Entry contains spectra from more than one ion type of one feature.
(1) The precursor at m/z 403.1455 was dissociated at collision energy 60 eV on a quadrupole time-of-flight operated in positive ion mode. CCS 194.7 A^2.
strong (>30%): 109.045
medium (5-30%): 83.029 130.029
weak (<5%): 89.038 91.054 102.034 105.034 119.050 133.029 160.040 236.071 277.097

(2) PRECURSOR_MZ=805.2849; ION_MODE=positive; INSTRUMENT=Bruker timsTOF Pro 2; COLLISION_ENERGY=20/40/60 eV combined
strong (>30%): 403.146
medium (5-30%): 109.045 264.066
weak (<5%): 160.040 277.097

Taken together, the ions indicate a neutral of 402.1382 from 403.1455 as [M+H]+, 402.1388 from 805.2849 as [2M+H]+.
What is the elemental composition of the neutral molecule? C24H19FN2O3. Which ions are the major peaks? from the [M+H]+ precursor, 236.071 C15H10NO2+, 160.040 C9H6NO2+, 133.029 C8H5O2+, 130.029 C8H4NO+, 109.045 C7H6F+. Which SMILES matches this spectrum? CN(Cc1ccccc1F)C(=O)c1cccc(CN2C(=O)c3ccccc3C2=O)c1. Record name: 3-[(1,3-dioxo-2,3-dihydro-1H-isoindol-2-yl)methyl]-N-[(2-fluorophenyl)methyl]-N-methylbenzamide.
